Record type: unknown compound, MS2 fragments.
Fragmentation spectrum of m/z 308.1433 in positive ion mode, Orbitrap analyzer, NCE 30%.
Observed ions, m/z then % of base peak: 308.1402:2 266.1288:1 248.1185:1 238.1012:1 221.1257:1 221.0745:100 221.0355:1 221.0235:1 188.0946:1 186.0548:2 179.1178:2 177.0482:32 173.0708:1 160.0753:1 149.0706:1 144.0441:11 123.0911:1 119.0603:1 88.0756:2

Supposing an [M+H]+ ion, M works out to 308.1433 - 1.0073 = 307.1360 Da.
Only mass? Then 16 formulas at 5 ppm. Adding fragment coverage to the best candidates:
C9H20F3N3O5 +1.7 ppm, 85%
C15H21N3O2S +1.9 ppm, 98%
C14H23ClFNO3 +3.2 ppm, 86%
C13H23FNO4P +3.7 ppm, 86%
C10H22ClN7S +4.7 ppm, 68%
C15H21N3O2S accounts for m/z 179.1178 as C10H15N2O+, something the runner-up C14H23ClFNO3 cannot do.
With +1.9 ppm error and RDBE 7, C15H21N3O2S fits the fragments better than the alternatives.
Key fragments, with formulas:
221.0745 C11H13N2OS+, loss of morpholine (C4H9NO)
177.0482 C9H9N2S+, loss of C6H13NO2
144.0441 C9H6NO+, loss of C6H16N2OS
Structure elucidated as CCCC(=O)NC(=S)Nc1ccccc1N1CCOCC1; its formula is C15H21N3O2S.
